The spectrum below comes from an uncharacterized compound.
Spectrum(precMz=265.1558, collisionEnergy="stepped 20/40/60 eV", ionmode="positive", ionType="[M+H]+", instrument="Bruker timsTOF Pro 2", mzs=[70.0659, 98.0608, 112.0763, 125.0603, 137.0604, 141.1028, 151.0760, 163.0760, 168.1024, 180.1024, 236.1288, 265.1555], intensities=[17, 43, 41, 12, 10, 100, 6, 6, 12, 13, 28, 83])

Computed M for [M+H]+: 265.1558 - 1.0073 = 264.1485
Filtering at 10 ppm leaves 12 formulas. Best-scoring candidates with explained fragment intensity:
C11H21FN2O4 0.0 ppm, 64%
C7H20N8OS +1.7 ppm, 64%
C14H20N2O3 +4.3 ppm, 94%
C9H21ClN6O +7.5 ppm, 86%
C8H21N6O2P +8.2 ppm, 90%
Final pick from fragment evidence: C14H20N2O3, at +4.3 ppm, RDBE 6.
Here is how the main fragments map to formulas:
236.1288 C13H18NO3+, loss of CH3N
180.1024 C10H14NO2+, loss of C4H7NO
168.1024 C9H14NO2+, loss of C5H7NO
141.1028 C7H13N2O+, loss of C7H8O2
137.0604 C8H9O2+, loss of C6H12N2O
125.0603 C7H9O2+, loss of C7H12N2O
112.0763 C6H10NO+, loss of C8H11NO2
98.0608 C5H8NO+, loss of C9H13NO2
70.0659 C4H8N+, loss of C10H13NO3; pyrrolinium (proline/pyrrolidine immonium)
Fragment-to-structure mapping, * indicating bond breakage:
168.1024 *NCCOc1cccc(OC)c1
141.1028 *CCNC(=O)C1CCNC1
137.0604 *COc1cccc(OC)c1
125.0603 *Oc1cccc(OC)c1
Everything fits N-[2-(3-methoxyphenoxy)ethyl]pyrrolidine-3-carboxamide, C14H20N2O3, SMILES COc1cccc(OCCNC(=O)C2CCNC2)c1.
